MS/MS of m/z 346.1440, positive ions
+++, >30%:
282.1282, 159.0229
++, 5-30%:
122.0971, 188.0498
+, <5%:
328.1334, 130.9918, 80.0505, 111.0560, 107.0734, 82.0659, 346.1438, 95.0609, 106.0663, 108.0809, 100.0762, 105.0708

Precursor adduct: [M+H]+
Which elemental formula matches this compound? C14H23N3O5S
Neutral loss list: H2O (water) to 328.1334
Any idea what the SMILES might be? CCn1cc(S(=O)(=O)N2CCC(O)(C(C)(C)C(=O)O)CC2)cn1
MS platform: Bruker timsTOF Pro 2
Energy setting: stepped 20/40/60 eV
Collision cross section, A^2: 178.4
